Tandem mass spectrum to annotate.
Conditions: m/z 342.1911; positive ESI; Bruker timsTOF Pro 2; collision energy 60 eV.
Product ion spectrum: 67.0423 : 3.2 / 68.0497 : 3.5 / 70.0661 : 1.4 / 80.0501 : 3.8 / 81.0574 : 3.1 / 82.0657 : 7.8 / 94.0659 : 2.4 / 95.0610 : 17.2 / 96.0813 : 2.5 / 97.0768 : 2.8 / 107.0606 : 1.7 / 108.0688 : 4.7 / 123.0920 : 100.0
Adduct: [M+H]+
Formula: C16H22F3N5
Smiles: [nH]1c(C(F)(F)F)cnc1C1CCCN(Cc2cn(C)nc2CC)C1
